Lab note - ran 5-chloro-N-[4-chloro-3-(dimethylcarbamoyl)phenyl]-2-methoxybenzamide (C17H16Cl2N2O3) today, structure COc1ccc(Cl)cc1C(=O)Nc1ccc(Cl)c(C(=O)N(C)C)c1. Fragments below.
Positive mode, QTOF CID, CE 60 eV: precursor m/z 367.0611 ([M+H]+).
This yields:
peak 75.023 / 7 | peak 77.039 / 16 | peak 111.000 / 62 | peak 125.987 / 67 | peak 153.982 / 24 | peak 154.005 / 6 | peak 154.989 / 10 | peak 169.006 / 100
CCS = 188.2
